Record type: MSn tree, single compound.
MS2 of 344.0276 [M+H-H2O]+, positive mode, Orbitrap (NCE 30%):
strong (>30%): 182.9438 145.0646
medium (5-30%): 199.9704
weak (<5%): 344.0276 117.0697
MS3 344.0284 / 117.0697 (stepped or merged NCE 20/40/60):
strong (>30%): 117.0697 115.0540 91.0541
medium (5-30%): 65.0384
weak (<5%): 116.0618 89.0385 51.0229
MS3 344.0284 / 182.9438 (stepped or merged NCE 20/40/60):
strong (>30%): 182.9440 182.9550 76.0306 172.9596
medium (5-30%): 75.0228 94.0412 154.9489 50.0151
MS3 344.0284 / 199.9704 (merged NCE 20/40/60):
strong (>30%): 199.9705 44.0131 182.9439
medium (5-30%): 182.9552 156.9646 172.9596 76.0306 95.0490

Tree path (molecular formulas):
C17H15BrNO2+, minus C8H6BrNO2 gives C9H9+
C17H15BrNO2+, minus C10H11NO gives C7H4BrO+
C17H15BrNO2+, minus C10H8O gives C7H7BrNO+
Q: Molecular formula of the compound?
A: C17H16BrNO3
Q: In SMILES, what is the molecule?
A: O=C(NCC1(O)CCOc2ccccc21)c1cccc(Br)c1
